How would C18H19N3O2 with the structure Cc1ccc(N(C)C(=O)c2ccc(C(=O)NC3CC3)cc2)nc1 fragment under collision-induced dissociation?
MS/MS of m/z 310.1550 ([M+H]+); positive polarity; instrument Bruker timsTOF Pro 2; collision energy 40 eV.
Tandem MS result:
104.0263 (rel. 66);
105.0704 (rel. 9);
115.0547 (rel. 24);
117.0581 (rel. 84) <C8H7N+>;
130.0295 (rel. 6) <C8H4NO+>;
131.0731 (rel. 4) <C9H9N+>;
132.0213 (rel. 31);
132.0817 (rel. 13) <C9H10N+>;
133.0657 (rel. 17);
143.0499 (rel. 8) <C10H7O+>;
145.0528 (rel. 17) <C9H7NO+>;
145.0894 (rel. 5) <C10H11N+>;
146.0971 (rel. 11) <C10H12N+>;
158.0846 (rel. 9) <C10H10N2+>;
160.0765 (rel. 100) <C10H10NO+>;
173.1080 (rel. 74) <C11H13N2+>;
174.0943 (rel. 5);
188.0712 (rel. 95) <C11H10NO2+>;
201.1027 (rel. 87) <C12H13N2O+>;
225.1023 (rel. 7) <C14H13N2O+>
Collision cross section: 182.4
